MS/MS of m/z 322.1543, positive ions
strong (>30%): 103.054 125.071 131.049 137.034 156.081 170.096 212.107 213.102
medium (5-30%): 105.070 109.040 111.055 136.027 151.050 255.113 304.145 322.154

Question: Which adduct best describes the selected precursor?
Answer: [M+H]+
Question: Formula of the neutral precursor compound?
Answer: C19H19N3O2
Question: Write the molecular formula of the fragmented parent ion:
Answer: C19H20N3O2+
Question: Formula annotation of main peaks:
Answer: 213.102 C13H13N2O+, 170.096 C12H12N+, 156.081 C11H10N+, 137.034 C6H5N2O2+, 131.049 C9H7O+, 125.071 C6H9N2O+, 111.055 C5H7N2O+, 103.054 C8H7+
Question: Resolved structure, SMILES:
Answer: COc1ncccc1NC(=O)CC(c1ccccc1)n1cccc1
Question: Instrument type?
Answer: Orbitrap ID-X
Question: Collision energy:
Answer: NCE 15/20/60 merged
